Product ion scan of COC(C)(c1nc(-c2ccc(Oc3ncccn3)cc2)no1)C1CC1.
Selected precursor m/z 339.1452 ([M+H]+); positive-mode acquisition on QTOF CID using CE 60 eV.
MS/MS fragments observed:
155.061 100 C10H7N2+
198.067 20
102.035 19
171.056 14 C10H7N2O+
170.072 12
129.046 9 C8H5N2+
128.050 8
116.051 7
143.061 5 C9H7N2+
97.041 5 C4H5N2O+
214.062 4
142.053 4 C9H6N2+
153.045 4 C10H5N2+
130.041 4
250.098 2
101.039 2
130.066 2
90.035 2
